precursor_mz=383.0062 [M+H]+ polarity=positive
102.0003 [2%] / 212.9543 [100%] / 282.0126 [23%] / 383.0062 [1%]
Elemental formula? C15H15BrN2O3S
Main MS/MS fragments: 282.0126 C12H13BrNO2+; 212.9543 C8H6BrO2+
Detected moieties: amide; methoxy; benzene ring; pyrrolidine; thiazole; aryl bromide
Structure, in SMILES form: C1CC(Oc2nccs2)CN1C(=O)c1cc(OC)ccc1Br
Instrument: Orbitrap ID-X
Which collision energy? 20% (normalized)
